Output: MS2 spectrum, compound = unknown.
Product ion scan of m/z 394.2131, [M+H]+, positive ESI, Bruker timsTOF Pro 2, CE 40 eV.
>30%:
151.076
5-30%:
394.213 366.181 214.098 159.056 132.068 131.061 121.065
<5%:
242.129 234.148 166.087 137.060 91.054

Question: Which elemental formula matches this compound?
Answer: C23H27N3O3
Question: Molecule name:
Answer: N-(cyclobutylmethyl)-N-[(2,4-dimethoxyphenyl)methyl]-2-{1H-pyrrolo[2,3-b]pyridin-3-yl}acetamide
Question: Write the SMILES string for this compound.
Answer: COc1ccc(CN(CC2CCC2)C(=O)Cc2c[nH]c3ncccc23)c(OC)c1
